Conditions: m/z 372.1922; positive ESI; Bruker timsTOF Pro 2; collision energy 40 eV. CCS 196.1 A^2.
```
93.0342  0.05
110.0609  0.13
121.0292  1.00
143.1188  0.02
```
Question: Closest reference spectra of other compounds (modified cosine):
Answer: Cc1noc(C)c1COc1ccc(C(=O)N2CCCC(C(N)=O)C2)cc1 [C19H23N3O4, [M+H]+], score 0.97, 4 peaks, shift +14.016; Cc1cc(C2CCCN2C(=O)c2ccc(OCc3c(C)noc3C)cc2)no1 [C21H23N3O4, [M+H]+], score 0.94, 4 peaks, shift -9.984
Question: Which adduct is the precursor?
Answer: [M+H]+
Question: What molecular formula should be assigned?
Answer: C20H25N3O4
Question: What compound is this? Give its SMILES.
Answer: CC(=O)NC1CCN(C(=O)c2ccc(OCc3c(C)noc3C)cc2)CC1
